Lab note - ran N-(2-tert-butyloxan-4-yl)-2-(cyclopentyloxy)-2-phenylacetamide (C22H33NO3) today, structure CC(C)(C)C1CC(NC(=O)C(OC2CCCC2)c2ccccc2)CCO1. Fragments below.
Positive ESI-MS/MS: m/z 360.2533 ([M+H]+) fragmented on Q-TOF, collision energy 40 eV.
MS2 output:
246.186 100
188.108 81
146.097 84
139.113 99
134.061 80
123.118 52
106.066 77
91.055 89
